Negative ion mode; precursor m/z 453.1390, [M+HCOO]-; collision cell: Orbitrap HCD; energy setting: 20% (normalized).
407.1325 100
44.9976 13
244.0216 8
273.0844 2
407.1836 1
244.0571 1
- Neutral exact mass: 408.1409
- What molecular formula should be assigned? C19H19F3N4O3
- Which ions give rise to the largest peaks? 407.1325 C19H18F3N4O3-
- Name: N-{2-OXO-2-[4-(PYRIDIN-2-YL)PIPERAZIN-1-YL]ETHYL}-4-(TRIFLUOROMETHOXY)BENZAMIDE
- Compound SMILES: O=C(NCC(=O)N1CCN(c2ccccn2)CC1)c1ccc(OC(F)(F)F)cc1
